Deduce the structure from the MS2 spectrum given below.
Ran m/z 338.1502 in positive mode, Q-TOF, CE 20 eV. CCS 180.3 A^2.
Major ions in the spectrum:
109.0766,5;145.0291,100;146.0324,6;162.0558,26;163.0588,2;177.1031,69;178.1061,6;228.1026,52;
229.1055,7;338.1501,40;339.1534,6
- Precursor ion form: [M+H]+
- What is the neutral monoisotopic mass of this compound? 337.1426
- Identify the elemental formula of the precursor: C19H20N3O3+
- Annotated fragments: 228.1026 C14H14NO2+, 177.1031 C10H13N2O+, 162.0558 C9H8NO2+, 145.0291 C9H5O2+, 109.0766 C6H9N2+
- Label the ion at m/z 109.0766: C6H9N2+
- Neutral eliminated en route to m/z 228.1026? C5H6N2O
- Which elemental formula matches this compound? C19H19N3O3
- Unsaturation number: 12
- Predicted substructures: amide; benzene ring; furan
- Tentative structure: C1CC1c1nc(C2(NC(=O)c3coc4ccccc34)CCCC2)no1
